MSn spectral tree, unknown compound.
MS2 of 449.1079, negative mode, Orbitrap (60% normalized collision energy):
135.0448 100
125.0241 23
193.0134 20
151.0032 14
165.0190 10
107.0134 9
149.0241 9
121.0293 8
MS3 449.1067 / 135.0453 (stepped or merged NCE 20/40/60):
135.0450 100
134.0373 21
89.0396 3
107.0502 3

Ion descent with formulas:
C21H21O11-, minus C13H14O9 gives C8H7O2-
Question: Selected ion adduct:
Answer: [M-H]-
Question: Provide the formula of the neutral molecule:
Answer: C21H22O11
Question: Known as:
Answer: 2-(3,4-dihydroxyphenyl)-5,7-dihydroxy-6-[3,4,5-trihydroxy-6-(hydroxymethyl)oxan-2-yl]-2,3-dihydrochromen-4-one
Question: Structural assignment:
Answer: O=C1CC(c2ccc(O)c(O)c2)Oc2cc(O)c(C3OC(CO)C(O)C(O)C3O)c(O)c21
